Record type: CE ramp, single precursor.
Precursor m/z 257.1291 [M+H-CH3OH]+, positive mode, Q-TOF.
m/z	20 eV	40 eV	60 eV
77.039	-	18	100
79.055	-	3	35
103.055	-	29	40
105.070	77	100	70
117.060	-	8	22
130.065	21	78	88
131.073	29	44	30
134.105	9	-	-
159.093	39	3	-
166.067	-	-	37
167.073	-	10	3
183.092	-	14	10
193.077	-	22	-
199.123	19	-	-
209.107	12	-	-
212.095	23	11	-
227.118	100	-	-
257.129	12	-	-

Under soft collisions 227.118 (C14H15N2O+) leads; under hard collisions 77.039 (C6H5+) leads.
- Predicted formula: C16H20N2O3
- Which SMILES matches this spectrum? COC1(c2nc(Cc3ccccc3C)no2)CCOCC1
